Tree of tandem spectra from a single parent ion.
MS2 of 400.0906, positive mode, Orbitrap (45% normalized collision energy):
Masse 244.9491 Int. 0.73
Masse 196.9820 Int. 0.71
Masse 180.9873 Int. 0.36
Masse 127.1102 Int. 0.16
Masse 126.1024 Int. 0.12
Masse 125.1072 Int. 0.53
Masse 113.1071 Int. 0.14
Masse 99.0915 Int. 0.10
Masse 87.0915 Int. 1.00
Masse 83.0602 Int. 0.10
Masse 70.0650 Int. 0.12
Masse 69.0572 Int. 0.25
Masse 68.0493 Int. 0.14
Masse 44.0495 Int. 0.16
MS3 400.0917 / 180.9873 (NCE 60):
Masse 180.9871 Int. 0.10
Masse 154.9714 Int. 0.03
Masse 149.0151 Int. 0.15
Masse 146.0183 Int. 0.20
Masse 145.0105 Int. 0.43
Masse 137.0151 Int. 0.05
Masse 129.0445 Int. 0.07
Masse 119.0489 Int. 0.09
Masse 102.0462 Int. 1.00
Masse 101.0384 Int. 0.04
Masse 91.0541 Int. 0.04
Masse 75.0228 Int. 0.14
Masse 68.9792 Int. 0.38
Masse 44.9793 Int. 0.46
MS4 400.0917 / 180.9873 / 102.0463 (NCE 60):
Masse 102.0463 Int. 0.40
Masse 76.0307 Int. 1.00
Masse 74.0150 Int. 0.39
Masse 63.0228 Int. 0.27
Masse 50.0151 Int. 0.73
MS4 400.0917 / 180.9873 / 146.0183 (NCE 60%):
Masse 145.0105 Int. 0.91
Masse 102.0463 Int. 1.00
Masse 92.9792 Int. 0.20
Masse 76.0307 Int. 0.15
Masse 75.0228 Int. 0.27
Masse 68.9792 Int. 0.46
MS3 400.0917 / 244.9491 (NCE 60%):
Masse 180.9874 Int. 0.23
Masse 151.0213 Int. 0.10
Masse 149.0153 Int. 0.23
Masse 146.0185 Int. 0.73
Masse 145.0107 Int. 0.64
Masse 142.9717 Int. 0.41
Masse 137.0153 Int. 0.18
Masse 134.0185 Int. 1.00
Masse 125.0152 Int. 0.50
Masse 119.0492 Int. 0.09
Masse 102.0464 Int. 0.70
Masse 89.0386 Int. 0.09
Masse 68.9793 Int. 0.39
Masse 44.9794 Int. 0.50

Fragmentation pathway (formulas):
C17H23ClN3O2S2+, minus C8H17N3O2S gives C9H6ClS+, minus Cl gives C9H6S+
C17H23ClN3O2S2+, minus C8H17N3 gives C9H6ClO2S2+
So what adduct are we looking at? [M+H]+
Candidate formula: C17H22ClN3O2S2
Q: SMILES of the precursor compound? Cc1sc2ccc(Cl)cc2c1S(=O)(=O)N1CCC(N2CCNCC2)C1
